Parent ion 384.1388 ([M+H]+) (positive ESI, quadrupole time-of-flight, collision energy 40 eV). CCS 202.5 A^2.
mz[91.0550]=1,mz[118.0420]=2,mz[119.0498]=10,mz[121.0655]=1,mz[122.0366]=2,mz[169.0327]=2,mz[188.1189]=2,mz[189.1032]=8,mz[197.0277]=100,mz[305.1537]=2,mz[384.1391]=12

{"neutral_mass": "383.1304", "candidate_formulas": "C14H26ClF4NO2S (+1.7 ppm), C20H21N3O3S (+3.0 ppm), C10H25ClF2N5O4P (+3.8 ppm); 112 CHNOPSFCl formulas within 10 ppm", "formula": "C20H21N3O3S", "fragments": "197.0277 C9H9O3S+, 119.0498 C8H7O+", "smiles": "Cc1ccccc1-c1cc(NC(=O)c2ccc(C)c(S(C)(=O)=O)c2)n(C)n1", "name": "3-methanesulfonyl-4-methyl-N-[1-methyl-3-(2-methylphenyl)-1H-pyrazol-5-yl]benzamide"}
